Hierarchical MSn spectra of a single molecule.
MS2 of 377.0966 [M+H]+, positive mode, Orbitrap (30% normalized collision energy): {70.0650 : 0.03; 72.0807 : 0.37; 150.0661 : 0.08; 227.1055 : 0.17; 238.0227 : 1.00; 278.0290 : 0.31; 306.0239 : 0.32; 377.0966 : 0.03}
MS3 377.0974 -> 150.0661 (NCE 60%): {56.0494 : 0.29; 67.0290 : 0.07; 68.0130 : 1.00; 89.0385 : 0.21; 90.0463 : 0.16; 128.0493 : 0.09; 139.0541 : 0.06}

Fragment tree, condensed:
C17H22BrN4O+ -(C10H14BrN)-> C7H8N3O+
Question: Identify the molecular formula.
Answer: C17H21BrN4O
Question: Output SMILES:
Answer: CCn1cc(NC(=O)C(c2ccc(Br)cc2)N2CCCC2)cn1
